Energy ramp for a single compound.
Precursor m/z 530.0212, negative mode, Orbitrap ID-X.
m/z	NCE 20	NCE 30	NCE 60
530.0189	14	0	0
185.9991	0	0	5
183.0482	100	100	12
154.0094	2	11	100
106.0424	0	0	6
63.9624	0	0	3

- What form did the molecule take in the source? [M-H]-
- Main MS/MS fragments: 183.0482 C9H11O2S-
- MolecularFormula: C23H18Cl2F3NO4S
- Structural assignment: CCS(=O)(=O)c1ccc(CC(=O)Nc2cc(Cl)c(-c3ccccc3OC(F)(F)F)c(Cl)c2)cc1
